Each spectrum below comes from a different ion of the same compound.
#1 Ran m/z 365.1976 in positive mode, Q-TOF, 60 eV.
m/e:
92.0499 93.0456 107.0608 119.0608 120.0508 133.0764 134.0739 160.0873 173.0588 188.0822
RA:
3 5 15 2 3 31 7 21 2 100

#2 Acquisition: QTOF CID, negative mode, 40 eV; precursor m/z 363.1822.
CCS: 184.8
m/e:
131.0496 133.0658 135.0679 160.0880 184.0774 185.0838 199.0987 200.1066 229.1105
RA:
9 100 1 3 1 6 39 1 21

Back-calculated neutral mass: 364.1903 from 365.1976 as [M+H]+, 364.1895 from 363.1822 as [M-H]-.
1. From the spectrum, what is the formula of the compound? C21H24N4O2
2. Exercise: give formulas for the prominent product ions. from the [M+H]+ precursor, 188.0822 C10H10N3O+, 160.0873 C9H10N3+
3. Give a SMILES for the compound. Cc1cc(C)n2nc(C)c(C(=O)NCCOc3ccc4c(c3)CCC4)c2n1
4. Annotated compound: N-[2-(2,3-dihydro-1H-inden-5-yloxy)ethyl]-2,5,7-trimethylpyrazolo[1,5-a]pyrimidine-3-carboxamide
